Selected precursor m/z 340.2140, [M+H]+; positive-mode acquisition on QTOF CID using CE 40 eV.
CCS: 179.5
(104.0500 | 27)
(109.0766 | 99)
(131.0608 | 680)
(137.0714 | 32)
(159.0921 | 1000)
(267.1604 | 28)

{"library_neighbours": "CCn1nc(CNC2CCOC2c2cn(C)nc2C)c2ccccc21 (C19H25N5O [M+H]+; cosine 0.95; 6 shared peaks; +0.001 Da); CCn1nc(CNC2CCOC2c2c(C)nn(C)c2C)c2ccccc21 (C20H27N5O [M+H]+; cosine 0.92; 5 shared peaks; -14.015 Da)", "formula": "C19H25N5O", "smiles": "CCn1nc(CNC2CCOC2c2cnn(C)c2C)c2ccccc21"}
